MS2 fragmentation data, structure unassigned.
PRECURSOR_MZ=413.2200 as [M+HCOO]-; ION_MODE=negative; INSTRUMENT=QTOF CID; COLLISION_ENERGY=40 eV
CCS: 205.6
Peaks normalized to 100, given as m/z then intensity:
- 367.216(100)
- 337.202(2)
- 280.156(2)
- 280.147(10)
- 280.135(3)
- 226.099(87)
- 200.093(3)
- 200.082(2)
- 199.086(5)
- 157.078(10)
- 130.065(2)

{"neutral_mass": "368.2212", "precursor_ion": "C22H29N4O4-", "fragments": "367.216 C21H27N4O2-, 280.147 C17H18N3O-, 226.099 C13H12N3O-, 199.086 C12H11N2O-, 157.078 C10H9N2-", "neutral_losses": "CH2O2 (formic acid from the adduct) to 367.216", "formula": "C21H28N4O2", "rdbe": "10", "groups": "amide; tertiary amine; benzene ring; morpholine; pyrazole", "smiles": "Cn1cc(-c2cccc(C(=O)NC3CC(N4CCOCC4)C3(C)C)c2)cn1"}
